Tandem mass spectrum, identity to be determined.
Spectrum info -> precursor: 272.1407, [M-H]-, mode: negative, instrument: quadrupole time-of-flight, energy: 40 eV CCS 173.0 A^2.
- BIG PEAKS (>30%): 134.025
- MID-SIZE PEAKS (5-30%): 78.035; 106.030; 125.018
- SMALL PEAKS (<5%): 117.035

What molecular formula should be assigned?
C15H19N3O2
Annotated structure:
CC(C)Oc1ccc(NC(=O)CCn2cccn2)cc1
What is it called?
N-[4-(propan-2-yloxy)phenyl]-3-(1H-pyrazol-1-yl)propanamide
